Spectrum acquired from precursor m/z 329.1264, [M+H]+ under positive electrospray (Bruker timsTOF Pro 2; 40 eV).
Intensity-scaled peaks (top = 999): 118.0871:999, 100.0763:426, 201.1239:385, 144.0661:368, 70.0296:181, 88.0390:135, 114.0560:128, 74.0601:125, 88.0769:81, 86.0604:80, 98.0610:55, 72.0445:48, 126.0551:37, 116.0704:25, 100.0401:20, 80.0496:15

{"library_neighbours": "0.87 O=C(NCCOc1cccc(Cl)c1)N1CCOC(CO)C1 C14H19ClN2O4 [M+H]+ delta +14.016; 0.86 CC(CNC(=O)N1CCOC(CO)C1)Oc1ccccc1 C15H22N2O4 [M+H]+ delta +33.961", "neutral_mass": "328.1190", "formula": "C15H21ClN2O4", "fragments": "201.1239 C9H17N2O3+, 118.0871 C5H12NO2+, 100.0763 C5H10NO+", "diagnostic_ions": "100.0763 = methylene-morpholinium", "smiles": "CC(CNC(=O)N1CCOC(CO)C1)Oc1cccc(Cl)c1", "name": "N-[2-(3-chlorophenoxy)propyl]-2-(hydroxymethyl)morpholine-4-carboxamide"}
